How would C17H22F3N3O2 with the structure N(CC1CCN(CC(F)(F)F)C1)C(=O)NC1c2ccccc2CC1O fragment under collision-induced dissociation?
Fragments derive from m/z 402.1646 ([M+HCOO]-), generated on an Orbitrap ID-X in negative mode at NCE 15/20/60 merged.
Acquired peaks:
Abundant [above 30% of base peak] | 44.998 130.066 338.148 356.159
Less abundant [5-30%] | 402.165
Low abundance [below 5%] | 41.998 148.076
